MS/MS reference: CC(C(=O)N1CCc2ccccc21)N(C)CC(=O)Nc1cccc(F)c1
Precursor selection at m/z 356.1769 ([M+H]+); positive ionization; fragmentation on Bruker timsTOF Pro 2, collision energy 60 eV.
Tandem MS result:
(138.072 | 100)
(132.081 | 83)
(70.065 | 71) (C4H8N+)
(124.056 | 40) (C7H7FN+)
(117.058 | 19) (C8H7N+)
(146.097 | 13) (C10H12N+)
Ion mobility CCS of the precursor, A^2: 189.7
